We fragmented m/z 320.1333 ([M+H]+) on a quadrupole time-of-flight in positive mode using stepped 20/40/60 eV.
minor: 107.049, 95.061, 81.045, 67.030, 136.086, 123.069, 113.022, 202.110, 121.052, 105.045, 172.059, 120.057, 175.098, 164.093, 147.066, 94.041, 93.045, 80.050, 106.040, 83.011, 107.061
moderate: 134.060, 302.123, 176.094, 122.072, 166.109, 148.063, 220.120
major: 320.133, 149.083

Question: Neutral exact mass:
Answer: 319.1256
Question: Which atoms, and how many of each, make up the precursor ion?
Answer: C12H17F3N5O2+
Question: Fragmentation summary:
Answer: 302.123 C12H15F3N5O+, 176.094 C8H10N5+, 166.109 C7H12N5+
Question: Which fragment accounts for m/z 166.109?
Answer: C7H12N5+
Question: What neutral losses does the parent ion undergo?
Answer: H2O (water) to 302.123
Question: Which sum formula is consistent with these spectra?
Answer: C12H16F3N5O2
Question: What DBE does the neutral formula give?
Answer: 6
Question: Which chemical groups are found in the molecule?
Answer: amide; pyrazole; trifluoromethyl
Question: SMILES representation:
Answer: CCc1nn(C)c2[nH]nc(NC(=O)CCOCC(F)(F)F)c12
